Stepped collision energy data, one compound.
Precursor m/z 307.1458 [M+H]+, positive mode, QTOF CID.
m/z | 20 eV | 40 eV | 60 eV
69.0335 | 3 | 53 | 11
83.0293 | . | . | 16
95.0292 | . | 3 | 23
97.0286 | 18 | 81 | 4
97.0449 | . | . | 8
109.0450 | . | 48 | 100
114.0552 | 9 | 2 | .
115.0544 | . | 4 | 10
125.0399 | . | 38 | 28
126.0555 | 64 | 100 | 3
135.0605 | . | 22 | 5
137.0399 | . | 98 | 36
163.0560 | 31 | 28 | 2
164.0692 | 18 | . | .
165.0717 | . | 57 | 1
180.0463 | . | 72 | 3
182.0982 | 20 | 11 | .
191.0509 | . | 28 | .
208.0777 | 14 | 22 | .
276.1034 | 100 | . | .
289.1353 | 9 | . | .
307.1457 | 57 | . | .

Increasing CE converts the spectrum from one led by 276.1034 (C15H15FNO3+) to one led by 109.0450 (C7H6F+).
Main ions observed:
276.1034 C15H15FNO3+, 208.0777 C11H11FNO2+, 191.0509 C11H8FO2+, 182.0982 C10H13FNO+, 180.0463 C9H7FNO2+, 165.0717 C10H10FO+, 164.0692 C9H10NO2+, 163.0560 C10H8FO+
Q: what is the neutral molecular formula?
C16H19FN2O3
Give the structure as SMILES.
CNC(=O)C1(C(=O)N2CCC(Oc3cccc(F)c3)C2)CC1
